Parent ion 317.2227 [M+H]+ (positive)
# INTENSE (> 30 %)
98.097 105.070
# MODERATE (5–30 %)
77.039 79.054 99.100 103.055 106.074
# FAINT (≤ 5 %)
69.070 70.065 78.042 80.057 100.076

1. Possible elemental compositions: C12H28N8S (-1.1 ppm), C19H28N2O2 (+1.1 ppm), C15H24N8 (+9.6 ppm); 12 CHNOPSFCl formulas within 10 ppm
2. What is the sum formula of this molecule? C19H28N2O2
3. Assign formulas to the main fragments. 105.070 C8H9+; 103.055 C8H7+; 98.097 C6H12N+; 79.054 C6H7+; 77.039 C6H5+
4. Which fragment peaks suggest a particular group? 100.076 = methylene-morpholinium, 77.039 = phenyl
5. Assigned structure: Cc1ccccc1CC(=O)N1CCC(CN2CCOCC2)CC1
6. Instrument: Bruker timsTOF Pro 2
7. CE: 60 eV
8. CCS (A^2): 169.3
